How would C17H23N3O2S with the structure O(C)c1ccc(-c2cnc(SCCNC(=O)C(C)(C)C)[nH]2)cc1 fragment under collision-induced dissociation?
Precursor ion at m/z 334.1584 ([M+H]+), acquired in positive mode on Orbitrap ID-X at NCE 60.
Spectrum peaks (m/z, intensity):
[44.049, 5]
[57.070, 23]
[72.044, 8]
[128.106, 100]
[207.058, 4]
